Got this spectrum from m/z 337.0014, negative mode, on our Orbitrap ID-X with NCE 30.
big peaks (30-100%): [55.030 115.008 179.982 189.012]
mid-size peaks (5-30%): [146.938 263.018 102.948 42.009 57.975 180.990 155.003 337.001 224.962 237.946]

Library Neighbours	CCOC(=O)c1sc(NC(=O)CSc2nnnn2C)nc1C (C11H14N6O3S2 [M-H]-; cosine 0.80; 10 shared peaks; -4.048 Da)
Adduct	[M-H]-
Formula	C11H10N6OS3
Smiles	Cn1nnnc1SCC(=O)Nc1nc(-c2cccs2)cs1
